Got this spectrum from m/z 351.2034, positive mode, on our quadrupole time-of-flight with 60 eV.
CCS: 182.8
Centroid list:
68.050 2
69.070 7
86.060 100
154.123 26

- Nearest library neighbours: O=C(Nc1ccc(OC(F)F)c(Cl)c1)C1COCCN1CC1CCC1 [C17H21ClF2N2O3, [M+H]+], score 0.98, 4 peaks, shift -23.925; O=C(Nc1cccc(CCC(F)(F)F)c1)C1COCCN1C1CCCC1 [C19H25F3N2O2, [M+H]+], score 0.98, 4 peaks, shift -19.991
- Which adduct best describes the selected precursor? [M+H]+
- Which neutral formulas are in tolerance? C17H26N4O4 (+2.1 ppm), C12H26F4N4O3 (+5.8 ppm), C16H30O8 (+5.9 ppm), C14H27F5N2O2 (-9.0 ppm), C22H26N2O2 (-9.4 ppm); 34 CHNOPSFCl formulas within 10 ppm
- MolecularFormula: C17H26N4O4
- Precursor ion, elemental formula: C17H27N4O4+
- Anyone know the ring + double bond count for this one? 7
- In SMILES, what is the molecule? Cc1noc(COC2CN(C(=O)C3COCCN3C3CCCC3)C2)n1
- Common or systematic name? 4-cyclopentyl-3-{3-[(3-methyl-1,2,4-oxadiazol-5-yl)methoxy]azetidine-1-carbonyl}morpholine
